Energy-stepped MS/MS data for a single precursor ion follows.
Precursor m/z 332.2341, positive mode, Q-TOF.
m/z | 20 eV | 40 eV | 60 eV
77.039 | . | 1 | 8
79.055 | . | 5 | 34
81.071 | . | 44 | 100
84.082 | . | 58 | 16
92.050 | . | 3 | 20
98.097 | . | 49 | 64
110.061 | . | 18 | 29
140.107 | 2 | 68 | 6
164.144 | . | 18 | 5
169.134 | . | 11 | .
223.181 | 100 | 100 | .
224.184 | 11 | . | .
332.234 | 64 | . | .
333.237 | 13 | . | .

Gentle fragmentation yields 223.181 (C13H23N2O+) as the main ion, while stronger fragmentation makes 81.071 (C6H9+) the main ion.
- Fragmented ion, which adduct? [M+H]+
- Formula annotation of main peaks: 223.181 C13H23N2O+; 169.134 C9H17N2O+; 164.144 C11H18N+; 140.107 C8H14NO+; 110.061 C6H8NO+; 98.097 C6H12N+; 92.050 C6H6N+; 84.082 C5H10N+
- Which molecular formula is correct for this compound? C19H29N3O2
- SMILES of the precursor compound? C1CN(C2CCC(NC(C)=O)CC2)CCC1Oc1cccc(C)n1
